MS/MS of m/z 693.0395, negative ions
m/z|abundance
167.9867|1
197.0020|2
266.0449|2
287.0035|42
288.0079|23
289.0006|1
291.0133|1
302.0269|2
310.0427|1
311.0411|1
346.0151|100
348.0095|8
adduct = [2M-H]-
formula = C13H14ClNO6S
name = 2-[2-chloro-4-(1,1-dioxo-1lambda6-thiolane-3-amido)phenoxy]acetic acid
smiles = O=C(O)COc1ccc(NC(=O)C2CCS(=O)(=O)C2)cc1Cl
instrument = Bruker timsTOF Pro 2
collision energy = stepped 20/40/60 eV
ccs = 254.9
